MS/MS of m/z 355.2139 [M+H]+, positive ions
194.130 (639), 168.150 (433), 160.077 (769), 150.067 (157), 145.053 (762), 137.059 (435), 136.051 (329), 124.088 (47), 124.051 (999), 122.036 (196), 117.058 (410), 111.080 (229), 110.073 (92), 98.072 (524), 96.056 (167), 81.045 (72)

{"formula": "C20H26N4O2", "fragments": "194.130 C10H16N3O+; 168.150 C9H18N3+; 160.077 C10H10NO+; 124.051 C5H6N3O+; 98.072 C4H8N3+", "groups": "amide; methoxy; benzene ring; indole; pyrazole", "smiles": "COc1ccc2[nH]cc(CC(=O)Nc3cc(CCC(C)C)nn3C)c2c1", "instrument": "Bruker timsTOF Pro 2", "collision_energy": "60 eV", "ccs": "193.8"}
